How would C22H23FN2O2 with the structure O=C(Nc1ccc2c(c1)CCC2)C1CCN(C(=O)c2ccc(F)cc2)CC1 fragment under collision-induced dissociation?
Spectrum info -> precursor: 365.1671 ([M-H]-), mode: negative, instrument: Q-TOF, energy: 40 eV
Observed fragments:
dominant: 95.031 [C6H4F-], 132.082 [C9H10N-], 138.036 [C7H5FNO-], 206.099 [C12H13FNO-]. intermediate: 130.065 [C9H8N-], 188.088 [C12H11FN-], 204.083 [C12H11FNO-], 214.125, 226.124, 232.078 [C13H11FNO2-], 365.168 [C22H22FN2O2-].
Collision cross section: 200.7
